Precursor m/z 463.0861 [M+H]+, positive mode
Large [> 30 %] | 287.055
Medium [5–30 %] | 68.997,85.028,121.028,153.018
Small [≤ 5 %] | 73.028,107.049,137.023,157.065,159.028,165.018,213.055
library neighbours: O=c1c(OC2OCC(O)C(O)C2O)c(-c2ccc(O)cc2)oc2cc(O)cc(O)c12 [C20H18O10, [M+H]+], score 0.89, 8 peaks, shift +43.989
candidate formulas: C15H25ClFN2O7PS (-1.0 ppm), C21H18O12 (-2.2 ppm), C17H14N6O10 (+3.6 ppm); 213 CHNOPSFCl formulas within 5 ppm
formula: C21H18O12
fragments: 287.055 C15H11O6+, 153.018 C7H5O4+, 68.997 C3HO2+
rdbe: 13
np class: Shikimates and Phenylpropanoids; Flavonoids; Flavonols
smiles: O=C(O)C1OC(Oc2c(-c3ccc(O)cc3)oc3cc(O)cc(O)c3c2=O)C(O)C(O)C1O
name: Kaempferol 3-O-glucuronide
instrument: Orbitrap ID-X, MSn scans merged into one pseudo-MS2
collision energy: merged NCE 15/20/40/60
